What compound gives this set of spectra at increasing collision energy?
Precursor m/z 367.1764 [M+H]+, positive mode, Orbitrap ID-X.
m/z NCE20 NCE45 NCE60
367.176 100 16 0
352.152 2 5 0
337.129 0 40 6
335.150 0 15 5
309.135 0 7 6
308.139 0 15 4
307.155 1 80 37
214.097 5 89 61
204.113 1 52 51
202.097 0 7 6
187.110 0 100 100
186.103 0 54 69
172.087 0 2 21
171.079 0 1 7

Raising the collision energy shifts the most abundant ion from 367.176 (C20H23N4O3+) to 187.110 (C11H13N3+).
What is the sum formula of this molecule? C20H22N4O3
Please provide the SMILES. c12c(C)nn(C)c1nc1c(c2C(=O)Nc2cc(OC)ccc2OC)CCC1
